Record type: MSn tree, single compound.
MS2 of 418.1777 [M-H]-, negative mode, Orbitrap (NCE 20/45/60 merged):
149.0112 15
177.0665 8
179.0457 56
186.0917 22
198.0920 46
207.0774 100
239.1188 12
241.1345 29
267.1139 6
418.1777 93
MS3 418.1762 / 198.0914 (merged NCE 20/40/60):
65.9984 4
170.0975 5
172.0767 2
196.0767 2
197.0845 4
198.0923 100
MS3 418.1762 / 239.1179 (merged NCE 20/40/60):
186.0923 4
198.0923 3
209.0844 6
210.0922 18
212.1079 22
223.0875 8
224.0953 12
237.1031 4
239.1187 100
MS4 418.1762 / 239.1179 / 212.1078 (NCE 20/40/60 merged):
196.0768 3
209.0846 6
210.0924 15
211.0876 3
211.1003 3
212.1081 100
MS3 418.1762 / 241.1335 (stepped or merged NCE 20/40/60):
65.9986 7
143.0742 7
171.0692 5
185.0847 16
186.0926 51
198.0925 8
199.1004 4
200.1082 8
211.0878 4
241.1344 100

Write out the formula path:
C24H24N3O4-, minus C11H12N2O3 gives C13H12NO-
C24H24N3O4-, minus C9H9NO3 gives C15H15N2O-, minus CHN gives C14H14NO-
C24H24N3O4-, minus C9H7NO3 gives C15H17N2O-
Question: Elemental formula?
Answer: C24H25N3O4
Question: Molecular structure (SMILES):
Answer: Cc1cc(C)c2[nH]c3c(c(=O)c2c1)CN(CC(=O)Nc1ccc2c(c1)OCCO2)CC3
